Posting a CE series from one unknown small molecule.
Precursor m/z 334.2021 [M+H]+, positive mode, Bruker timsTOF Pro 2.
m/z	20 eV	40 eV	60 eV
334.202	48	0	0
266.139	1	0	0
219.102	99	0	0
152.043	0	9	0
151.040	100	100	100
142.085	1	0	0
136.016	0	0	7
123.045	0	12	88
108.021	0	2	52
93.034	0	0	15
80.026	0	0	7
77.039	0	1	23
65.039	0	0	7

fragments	219.102 C13H15O3+, 151.040 C8H7O3+, 123.045 C7H7O2+, 108.021 C6H4O2+, 93.034 C6H5O+, 77.039 C6H5+
formula	C19H27NO4
name	1-[4-(cyclopentyloxy)-3-methoxybenzoyl]-4-methoxypiperidine
smiles	C1CN(C(=O)c2ccc(OC3CCCC3)c(OC)c2)CCC1OC
